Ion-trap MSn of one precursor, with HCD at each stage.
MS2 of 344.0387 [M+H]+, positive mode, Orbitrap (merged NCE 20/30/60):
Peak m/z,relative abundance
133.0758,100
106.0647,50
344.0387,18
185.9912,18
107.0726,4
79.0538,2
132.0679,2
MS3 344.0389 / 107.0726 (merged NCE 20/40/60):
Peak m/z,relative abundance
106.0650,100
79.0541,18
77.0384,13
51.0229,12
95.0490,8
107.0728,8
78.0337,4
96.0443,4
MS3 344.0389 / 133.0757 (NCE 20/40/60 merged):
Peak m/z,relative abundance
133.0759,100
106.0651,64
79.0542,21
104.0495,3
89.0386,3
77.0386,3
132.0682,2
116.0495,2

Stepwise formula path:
C16H15BrN3O+, minus C9H6BrN2O gives C7H9N+
C16H15BrN3O+, minus C8H6BrNO gives C8H9N2+
Anyone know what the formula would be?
C16H14BrN3O
Proposed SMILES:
Cc1cc(Br)ccc1NC(=O)Nc1c[nH]c2ccccc12
